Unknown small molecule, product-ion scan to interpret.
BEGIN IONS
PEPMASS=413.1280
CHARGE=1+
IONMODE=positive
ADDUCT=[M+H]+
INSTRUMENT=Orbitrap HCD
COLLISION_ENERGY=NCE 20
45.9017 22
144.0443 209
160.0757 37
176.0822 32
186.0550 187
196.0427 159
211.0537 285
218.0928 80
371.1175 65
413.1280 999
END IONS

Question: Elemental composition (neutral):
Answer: C20H20N4O4S
Question: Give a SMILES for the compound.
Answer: CC(=NNC(=O)c1c(-c2ccccc2)noc1C)c1ccc(NS(C)(=O)=O)cc1
